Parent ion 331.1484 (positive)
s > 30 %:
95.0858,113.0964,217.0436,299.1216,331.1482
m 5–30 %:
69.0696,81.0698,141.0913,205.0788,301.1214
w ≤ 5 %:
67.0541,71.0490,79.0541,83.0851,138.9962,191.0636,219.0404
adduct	[M+H]+
formula	C18H22N2O2S
fragments	299.1216 C17H19N2OS+; 217.0436 C11H9N2OS+; 205.0788 C11H13N2S+; 141.0913 C8H13O2+; 113.0964 C7H13O+; 95.0858 C7H11+; 81.0698 C6H9+; 69.0696 C5H9+
smiles	C=CC(C)(CCOC)C(=O)Nc1nc(Cc2ccccc2)cs1
name	N-(4-benzyl-1,3-thiazol-2-yl)-2-(2-methoxyethyl)-2-methylbut-3-enamide
instrument	Bruker timsTOF Pro 2
collision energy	20 eV
ccs	177.8
